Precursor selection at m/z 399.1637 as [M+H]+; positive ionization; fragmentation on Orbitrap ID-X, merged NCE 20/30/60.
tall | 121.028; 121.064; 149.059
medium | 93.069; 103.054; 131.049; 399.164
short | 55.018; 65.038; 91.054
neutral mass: 398.1566
precursor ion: C18H22F3N4O3+
fragments: 149.059 C9H9O2+; 121.064 C8H9O+; 121.028 C7H5O2+
formula: C18H21F3N4O3
rdbe: 9
groups: amide, benzene ring, piperidine, trifluoromethyl
smiles: CCOc1ccccc1C(=O)N1CCC(n2nc(C(F)(F)F)n(C)c2=O)CC1
